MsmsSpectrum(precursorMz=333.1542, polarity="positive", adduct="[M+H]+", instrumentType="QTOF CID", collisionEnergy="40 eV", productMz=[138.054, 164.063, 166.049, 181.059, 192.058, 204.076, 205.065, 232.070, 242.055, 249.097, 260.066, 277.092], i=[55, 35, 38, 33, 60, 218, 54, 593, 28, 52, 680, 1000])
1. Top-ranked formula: C14H19F3N4O2
2. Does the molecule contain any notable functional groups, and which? amide; aniline nitrogen; pyrrolidine; trifluoromethyl
3. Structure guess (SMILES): CC(C)COc1cncc(N2CC(C(N)=O)C(C(F)(F)F)C2)n1
